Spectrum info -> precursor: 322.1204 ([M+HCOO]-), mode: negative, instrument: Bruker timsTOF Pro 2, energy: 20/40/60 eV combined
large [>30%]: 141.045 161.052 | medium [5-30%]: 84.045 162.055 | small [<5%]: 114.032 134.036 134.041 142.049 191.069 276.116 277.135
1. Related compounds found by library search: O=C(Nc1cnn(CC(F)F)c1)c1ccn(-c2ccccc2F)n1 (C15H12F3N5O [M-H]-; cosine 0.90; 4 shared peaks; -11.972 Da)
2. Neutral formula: C14H16FN3O2
3. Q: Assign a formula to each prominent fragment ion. 161.052 C9H6FN2-, 141.045 C9H5N2-, 84.045 C4H6NO-
4. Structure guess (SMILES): CC1OCCN(Cc2ccc(C#N)c(F)c2)C1C(N)=O
